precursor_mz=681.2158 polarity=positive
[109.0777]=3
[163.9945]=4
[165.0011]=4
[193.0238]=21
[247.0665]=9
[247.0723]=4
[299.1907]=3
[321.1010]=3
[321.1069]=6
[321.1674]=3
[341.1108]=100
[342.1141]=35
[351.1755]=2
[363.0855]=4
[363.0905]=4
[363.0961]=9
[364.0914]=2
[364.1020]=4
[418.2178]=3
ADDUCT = [2M+H]+
NEUTRAL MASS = 340.1035
FORMULA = C16H15F3N2O3
SMILES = O=C(c1ncoc1C(F)(F)F)N1CCC(c2ccc(O)cc2)CC1
INSTRUMENT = Bruker timsTOF Pro 2
COLLISION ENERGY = 20/40/60 eV combined
CCS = 260.3
